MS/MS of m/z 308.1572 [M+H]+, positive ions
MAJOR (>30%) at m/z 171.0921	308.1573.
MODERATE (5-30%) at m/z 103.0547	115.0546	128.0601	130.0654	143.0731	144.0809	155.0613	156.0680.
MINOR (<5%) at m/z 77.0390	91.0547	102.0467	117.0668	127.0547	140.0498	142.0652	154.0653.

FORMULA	C16H19F2N3O
DIAGNOSTIC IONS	77.0390 = phenyl
SMILES	Cn1nccc1-c1ccccc1CN1CCC(O)(C(F)F)C1
INSTRUMENT	Bruker timsTOF Pro 2
COLLISION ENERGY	stepped 20/40/60 eV
CCS	165.6
